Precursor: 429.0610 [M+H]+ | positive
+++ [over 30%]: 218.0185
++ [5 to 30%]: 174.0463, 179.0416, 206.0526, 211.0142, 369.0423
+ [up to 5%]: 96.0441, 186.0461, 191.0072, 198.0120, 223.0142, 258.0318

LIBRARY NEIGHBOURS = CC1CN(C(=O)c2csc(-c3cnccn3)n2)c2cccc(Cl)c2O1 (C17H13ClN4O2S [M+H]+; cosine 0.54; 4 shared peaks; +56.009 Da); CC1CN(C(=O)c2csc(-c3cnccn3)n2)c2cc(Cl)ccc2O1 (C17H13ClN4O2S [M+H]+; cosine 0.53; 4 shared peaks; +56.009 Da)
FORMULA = C18H10F6N4S
PRECURSOR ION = C18H11F6N4S+
FRAGMENTS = 369.0423 C18H8F3N4S+; 223.0142 C10H5F2N2S+
GROUPS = aniline nitrogen, benzene ring, pyridine, imidazole, thiazole, trifluoromethyl
NAME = Antitumor Compound 1
SMILES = n1c(-c2c(C(F)(F)F)nc3ccccn23)csc1Nc1ccc(C(F)(F)F)cc1
INSTRUMENT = Orbitrap ID-X
COLLISION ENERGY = NCE 60%
